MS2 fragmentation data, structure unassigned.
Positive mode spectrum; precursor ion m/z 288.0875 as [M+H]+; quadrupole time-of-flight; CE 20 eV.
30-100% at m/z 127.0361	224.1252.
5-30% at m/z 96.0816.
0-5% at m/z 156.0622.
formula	C13H15F2NO2S
smiles	O=S(=O)(Cc1c(F)cccc1F)N1CC2CCC1C2
name	2-[(2,6-difluorophenyl)methanesulfonyl]-2-azabicyclo[2.2.1]heptane
